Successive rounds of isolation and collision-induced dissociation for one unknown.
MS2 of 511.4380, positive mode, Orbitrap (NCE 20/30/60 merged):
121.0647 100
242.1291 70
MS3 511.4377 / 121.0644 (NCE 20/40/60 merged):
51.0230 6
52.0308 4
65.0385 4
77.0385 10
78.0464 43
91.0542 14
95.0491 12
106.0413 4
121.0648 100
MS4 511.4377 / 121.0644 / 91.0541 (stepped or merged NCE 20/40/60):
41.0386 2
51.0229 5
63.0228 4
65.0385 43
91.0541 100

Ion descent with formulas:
C32H55N4O+, minus C24H46N4 gives C8H9O+, minus CH2O gives C7H7+
{"adduct": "[M]+", "formula": "C32H55N4O+", "class": "Benzenoids > Phenol ethers > Anisoles", "smiles": "CCCCCCCCCCCCCCCC[N+](C)(C)CCN(Cc1ccc(OC)cc1)c1ncccn1", "name": "thonzonium"}
